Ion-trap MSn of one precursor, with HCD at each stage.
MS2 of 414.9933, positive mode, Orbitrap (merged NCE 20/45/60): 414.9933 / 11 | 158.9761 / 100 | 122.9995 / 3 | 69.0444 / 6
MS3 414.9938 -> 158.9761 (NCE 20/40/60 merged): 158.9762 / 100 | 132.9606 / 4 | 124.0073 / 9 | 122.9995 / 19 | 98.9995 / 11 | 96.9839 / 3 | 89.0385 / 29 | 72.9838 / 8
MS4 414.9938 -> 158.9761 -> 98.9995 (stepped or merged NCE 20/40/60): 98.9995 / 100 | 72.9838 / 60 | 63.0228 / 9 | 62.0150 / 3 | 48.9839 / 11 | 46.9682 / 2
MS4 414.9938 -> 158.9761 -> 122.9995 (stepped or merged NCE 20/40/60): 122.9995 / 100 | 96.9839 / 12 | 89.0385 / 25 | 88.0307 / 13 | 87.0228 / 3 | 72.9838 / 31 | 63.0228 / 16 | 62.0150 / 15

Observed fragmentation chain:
C18H15Cl4N2O+ -(C11H10Cl2N2O)-> C7H5Cl2+ -(C2HCl)-> C5H4Cl+
C18H15Cl4N2O+ -(C11H10Cl2N2O)-> C7H5Cl2+ -(ClH)-> C7H4Cl+
Adduct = [M+H]+
Formula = C18H14Cl4N2O
Name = Miconazole
Smiles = Clc1ccc(COC(Cn2ccnc2)c2ccc(Cl)cc2Cl)c(Cl)c1
